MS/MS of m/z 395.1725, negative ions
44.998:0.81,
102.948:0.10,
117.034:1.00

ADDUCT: [M+HCOO]-
NEUTRAL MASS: 350.1743
FORMULA: C20H22N4O2
GROUPS: amide; benzene ring; piperidine; furan; pyrimidine
SMILES: Cc1cc(N2CCC(NC(=O)c3cc4ccccc4o3)CC2)nc(C)n1
INSTRUMENT: Orbitrap ID-X
COLLISION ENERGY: NCE 60
